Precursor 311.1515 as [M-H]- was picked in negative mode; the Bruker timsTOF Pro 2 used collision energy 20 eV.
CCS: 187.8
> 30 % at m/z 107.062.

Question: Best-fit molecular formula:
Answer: C17H20N4O2
Question: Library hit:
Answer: 3-(2-methylpyridin-4-yl)-1-[(2R,3S)-2-(pyridin-4-yl)oxan-3-yl]urea
Question: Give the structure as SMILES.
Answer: N(C(=O)Nc1ccnc(C)c1)C1CCCOC1c1ccncc1
